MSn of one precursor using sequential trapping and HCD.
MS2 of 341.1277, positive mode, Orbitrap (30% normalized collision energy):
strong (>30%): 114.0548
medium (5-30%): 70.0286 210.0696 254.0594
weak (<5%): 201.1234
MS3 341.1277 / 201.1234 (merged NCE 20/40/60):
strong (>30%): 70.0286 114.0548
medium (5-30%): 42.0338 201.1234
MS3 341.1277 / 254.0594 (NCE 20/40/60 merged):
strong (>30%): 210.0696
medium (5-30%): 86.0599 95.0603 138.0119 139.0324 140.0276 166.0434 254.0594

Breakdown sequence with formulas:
C14H21N4O4S+, minus C4H9NO gives C10H12N3O3S+
Which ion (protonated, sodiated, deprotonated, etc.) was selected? [M+H]+
What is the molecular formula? C14H20N4O4S
Compound: N-(5-methyl-1,3-thiazol-2-yl)-N-(morpholine-4-carbonyl)morpholine-4-carboxamide
Structure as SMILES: n1cc(C)sc1N(C(=O)N1CCOCC1)C(=O)N1CCOCC1
